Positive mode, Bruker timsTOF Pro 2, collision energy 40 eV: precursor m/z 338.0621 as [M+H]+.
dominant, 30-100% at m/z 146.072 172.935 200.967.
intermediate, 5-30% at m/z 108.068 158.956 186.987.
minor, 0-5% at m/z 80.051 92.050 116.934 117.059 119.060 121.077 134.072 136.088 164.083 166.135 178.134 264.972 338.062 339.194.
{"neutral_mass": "337.0538", "precursor_ion": "C13H17BrN5O+", "fragments": "200.967 C6H6BrN2O+; 172.935 C4H2BrN2O+; 158.956 C4H4BrN2+; 146.072 C8H8N3+; 136.088 C7H10N3+; 108.068 C6H8N2+", "formula": "C13H16BrN5O", "rdbe": "8", "groups": "amide; pyridine; pyrazole; aryl bromide", "smiles": "CCn1ncc(Br)c1C(=O)Nc1cccnc1N(C)C"}
